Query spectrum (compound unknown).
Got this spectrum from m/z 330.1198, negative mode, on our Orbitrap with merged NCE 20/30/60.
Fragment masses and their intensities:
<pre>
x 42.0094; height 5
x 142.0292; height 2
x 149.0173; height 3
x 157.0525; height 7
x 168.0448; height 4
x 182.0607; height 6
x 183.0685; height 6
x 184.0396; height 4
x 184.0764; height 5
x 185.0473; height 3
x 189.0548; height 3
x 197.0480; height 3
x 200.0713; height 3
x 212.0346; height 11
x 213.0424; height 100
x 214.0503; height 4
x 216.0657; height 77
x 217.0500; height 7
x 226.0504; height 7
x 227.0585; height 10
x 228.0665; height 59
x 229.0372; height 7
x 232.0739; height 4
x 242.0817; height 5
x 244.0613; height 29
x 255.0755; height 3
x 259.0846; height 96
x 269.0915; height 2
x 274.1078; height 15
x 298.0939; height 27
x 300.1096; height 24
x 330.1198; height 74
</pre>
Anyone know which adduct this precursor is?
[M-H]-
Write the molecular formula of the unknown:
C15H17N5O4
Structure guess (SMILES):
COC(=O)C1=C(C)Nc2nnnn2C1c1ccc(OC)cc1OC
